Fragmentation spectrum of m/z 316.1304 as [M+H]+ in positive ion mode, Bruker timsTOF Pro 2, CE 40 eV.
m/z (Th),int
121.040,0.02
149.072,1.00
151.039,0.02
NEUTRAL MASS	315.1219
CANDIDATE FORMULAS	C17H13N7 (-0.4 ppm), C19H16F3N (-1.1 ppm), C14H22NO5P (-1.4 ppm), C16H17N3O4 (+3.9 ppm), C8H22ClN7O2S (-4.1 ppm); 43 CHNOPSFCl formulas within 10 ppm
FORMULA	C16H17N3O4
SMILES	COc1cc(NC(=O)c2cnn3c2CCCC3)ccc1C(=O)O
